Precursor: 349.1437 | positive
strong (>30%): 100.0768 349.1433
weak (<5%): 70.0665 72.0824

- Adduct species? [M+H]+
- Best-fit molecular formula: C17H21ClN4O2
- Calculated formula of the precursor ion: C17H22ClN4O2+
- Major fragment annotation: 100.0768 C5H10NO+
- Are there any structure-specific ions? 100.0768 = methylene-morpholinium
- Any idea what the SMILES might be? N#Cc1ccc(N2CCN(C(=O)CN3CCOCC3)CC2)cc1Cl
- Instrument: Bruker timsTOF Pro 2
- Which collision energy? stepped 20/40/60 eV
- CCS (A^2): 183.2
